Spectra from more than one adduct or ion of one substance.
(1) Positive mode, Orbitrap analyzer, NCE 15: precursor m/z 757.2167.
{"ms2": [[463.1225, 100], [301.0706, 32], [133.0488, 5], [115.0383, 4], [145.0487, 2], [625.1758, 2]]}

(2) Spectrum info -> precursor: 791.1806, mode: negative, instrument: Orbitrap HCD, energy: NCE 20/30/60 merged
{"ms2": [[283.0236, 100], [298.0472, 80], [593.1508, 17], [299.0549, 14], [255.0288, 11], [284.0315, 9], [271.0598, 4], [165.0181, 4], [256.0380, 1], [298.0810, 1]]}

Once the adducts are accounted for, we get 756.2094 from 757.2167 as [M+H]+, 756.2112 from 791.1806 as [M+Cl]-.
1. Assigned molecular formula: C33H40O20
2. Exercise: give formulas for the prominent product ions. from the [M+H]+ precursor, 463.1225 C22H23O11+; 301.0706 C16H13O6+; 133.0488 C5H9O4+; 115.0383 C5H7O3+
3. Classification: Flavonoids
4. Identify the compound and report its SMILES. COc1cc(O)c2c(=O)c(OC3OC(CO)C(O)C(O)C3OC3OCC(O)(CO)C3O)c(-c3ccc(OC4OC(CO)C(O)C(O)C4O)cc3)oc2c1
5. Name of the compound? Complanatoside b
